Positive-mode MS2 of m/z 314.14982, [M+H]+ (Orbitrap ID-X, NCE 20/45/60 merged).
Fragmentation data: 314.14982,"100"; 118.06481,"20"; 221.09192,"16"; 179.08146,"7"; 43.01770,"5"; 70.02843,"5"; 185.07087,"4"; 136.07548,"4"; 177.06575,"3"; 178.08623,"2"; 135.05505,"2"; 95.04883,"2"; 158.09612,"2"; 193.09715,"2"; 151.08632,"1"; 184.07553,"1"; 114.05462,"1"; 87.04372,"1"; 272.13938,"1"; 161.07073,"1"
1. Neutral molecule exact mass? 313.1426
2. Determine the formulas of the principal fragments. 221.09192 C11H13N2O3+; 185.07087 C11H9N2O+; 179.08146 C9H11N2O2+; 70.02843 C3H4NO+; 43.01770 C2H3O+
3. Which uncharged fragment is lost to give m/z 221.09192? C6H7N
4. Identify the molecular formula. C17H19N3O3
5. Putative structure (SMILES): CC(=O)c1c(N2CCOCC2)nc(=O)n(-c2ccccc2)c1C
6. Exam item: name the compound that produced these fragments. 5-acetyl-6-methyl-4-(4-morpholinyl)-1-phenyl-2(1H)-pyrimidinone
